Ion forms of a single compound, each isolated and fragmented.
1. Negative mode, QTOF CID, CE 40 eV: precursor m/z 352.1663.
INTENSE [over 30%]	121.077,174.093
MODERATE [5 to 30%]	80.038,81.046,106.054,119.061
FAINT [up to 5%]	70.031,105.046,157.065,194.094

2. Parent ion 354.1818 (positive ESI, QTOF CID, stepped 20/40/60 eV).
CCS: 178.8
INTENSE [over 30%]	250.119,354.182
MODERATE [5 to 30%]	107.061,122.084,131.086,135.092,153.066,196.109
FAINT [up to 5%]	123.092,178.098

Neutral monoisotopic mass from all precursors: 353.1736 from 352.1663 as [M-H]-; 353.1745 from 354.1818 as [M+H]+.
1. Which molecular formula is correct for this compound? C20H23N3O3
2. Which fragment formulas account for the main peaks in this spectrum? from the [M+H]+ precursor, 250.119 C12H16N3O3+; 196.109 C9H14N3O2+; 153.066 C7H9N2O2+; 135.092 C8H11N2+; 131.086 C10H11+
3. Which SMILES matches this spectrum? Cn1cncc1C1CN(C(=O)C2CC(c3ccccc3)C2)CC1C(=O)O
